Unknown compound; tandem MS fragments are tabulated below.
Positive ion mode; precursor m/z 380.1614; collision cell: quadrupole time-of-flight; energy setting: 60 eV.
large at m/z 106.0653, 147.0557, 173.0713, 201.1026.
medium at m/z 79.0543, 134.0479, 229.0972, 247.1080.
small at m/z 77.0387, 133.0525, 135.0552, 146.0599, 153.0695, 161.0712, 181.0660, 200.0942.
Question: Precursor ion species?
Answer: [M+H]+
Question: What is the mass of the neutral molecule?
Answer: 379.1532
Question: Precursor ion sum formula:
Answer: C21H22N3O4+
Question: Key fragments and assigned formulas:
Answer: 201.1026 C12H13N2O+; 173.0713 C10H9N2O+; 147.0557 C8H7N2O+
Question: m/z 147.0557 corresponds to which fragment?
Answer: C8H7N2O+
Question: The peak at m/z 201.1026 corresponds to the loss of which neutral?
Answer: C9H9NO3
Question: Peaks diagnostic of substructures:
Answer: 77.0387 = phenyl
Question: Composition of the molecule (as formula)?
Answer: C21H21N3O4
Question: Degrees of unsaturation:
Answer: 13
Question: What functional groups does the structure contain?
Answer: ester; amide; benzene ring; piperidine
Question: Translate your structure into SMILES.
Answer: NC(=O)C(OC(=O)C1CCN(c2nc3ccccc3o2)CC1)c1ccccc1
